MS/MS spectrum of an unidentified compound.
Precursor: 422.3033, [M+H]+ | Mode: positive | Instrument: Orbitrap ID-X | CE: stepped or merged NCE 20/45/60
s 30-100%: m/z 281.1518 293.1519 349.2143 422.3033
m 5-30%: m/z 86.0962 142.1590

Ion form [M+H]+; neutral M computed as 422.3033 - 1.0073 = 421.2960.
Formula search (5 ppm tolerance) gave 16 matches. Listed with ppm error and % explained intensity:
C21H44FN3S2 -0.1 ppm, 100%
C22H44ClNO4 +0.3 ppm, 100%
C21H44NO5P +0.7 ppm, 100%
C26H38F3N +0.9 ppm, 100%
C24H35N7 +1.5 ppm, 100%
Result: C24H35N7 (+1.5 ppm, RDBE 11). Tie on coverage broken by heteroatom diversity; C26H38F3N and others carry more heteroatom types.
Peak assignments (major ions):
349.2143 C20H25N6+, loss of diethylamine (C4H11N)
293.1519 C16H17N6+, loss of C8H19N
281.1518 C15H17N6+, loss of C9H19N
142.1590 C9H20N+, loss of C15H16N6
86.0962 C5H12N+, loss of C19H24N6
Substructure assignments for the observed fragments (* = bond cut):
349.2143 *CCCC(C)Nc1nc(C)cc(Nc2ccc3nc(C)cc(N)c3c2)n1
281.1518 *Nc1nc(C)cc(Nc2ccc3nc(C)cc(N)c3c2)n1
142.1590 *C(C)CCCN(CC)CC
86.0962 *CN(CC)CC
The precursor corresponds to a C24H35N7 species with structure CCN(CC)CCCC(C)Nc1nc(C)cc(Nc2ccc3nc(C)cc(N)c3c2)n1.
